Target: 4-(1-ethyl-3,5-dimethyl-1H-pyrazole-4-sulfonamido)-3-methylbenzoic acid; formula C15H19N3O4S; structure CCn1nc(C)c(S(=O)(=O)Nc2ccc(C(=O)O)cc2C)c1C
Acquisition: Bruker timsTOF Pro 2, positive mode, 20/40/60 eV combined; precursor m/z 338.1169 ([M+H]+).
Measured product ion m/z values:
strong (>30%): 109.077 [C6H9N2+] 124.100 [C7H12N2+] 338.117 [C15H20N3O4S+]
medium (5-30%): 95.061 [C5H7N2+] 96.069 [C5H8N2+] 106.066 [C7H8N+] 108.082 [C7H10N+] 134.061 [C8H8NO+] 151.064 [C8H9NO2+] 187.055 320.106 [C15H18N3O3S+]
weak (<5%): 150.056 [C8H8NO2+]
CCS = 178.4
